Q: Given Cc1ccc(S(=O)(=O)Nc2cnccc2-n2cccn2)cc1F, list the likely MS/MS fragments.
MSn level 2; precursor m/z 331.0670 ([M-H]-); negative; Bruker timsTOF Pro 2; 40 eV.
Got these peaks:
MZ: [109.0467, 157.0524, 132.0569, 173.0082, 331.0688, 159.0679, 125.0414, 89.0401, 199.0676, 131.0491, 240.0937]
rel_int: [100, 99, 85, 66, 49, 41, 19, 7, 6, 6, 5]
